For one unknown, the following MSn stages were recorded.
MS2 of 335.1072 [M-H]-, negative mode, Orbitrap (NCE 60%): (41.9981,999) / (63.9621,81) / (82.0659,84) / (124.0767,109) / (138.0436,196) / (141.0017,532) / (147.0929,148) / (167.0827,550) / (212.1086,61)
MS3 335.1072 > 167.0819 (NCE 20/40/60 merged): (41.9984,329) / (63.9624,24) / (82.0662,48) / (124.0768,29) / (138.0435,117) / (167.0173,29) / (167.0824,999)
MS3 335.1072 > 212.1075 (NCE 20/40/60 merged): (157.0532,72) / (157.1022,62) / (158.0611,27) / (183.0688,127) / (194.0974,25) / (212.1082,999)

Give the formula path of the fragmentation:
C16H19N2O4S- -(C8H8O2S)-> C8H11N2O2-
C16H19N2O4S- -(C2H5NO3S)-> C14H14NO-
1. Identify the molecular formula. C16H20N2O4S
2. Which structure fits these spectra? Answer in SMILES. CNC(=O)C1(NC(=O)C2Cc3ccccc3S2(=O)=O)CCCC1
